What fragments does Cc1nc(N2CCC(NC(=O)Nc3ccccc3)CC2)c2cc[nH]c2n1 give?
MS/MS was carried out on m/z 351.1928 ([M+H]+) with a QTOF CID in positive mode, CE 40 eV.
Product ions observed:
- mz[94.0654] = 49
- mz[132.0559] = 90
- mz[161.0828] = 950
- mz[187.0985] = 160
- mz[213.1141] = 26
- mz[215.1298] = 394
- mz[232.1561] = 88
- mz[258.1356] = 999
Ion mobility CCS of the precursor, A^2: 186.7
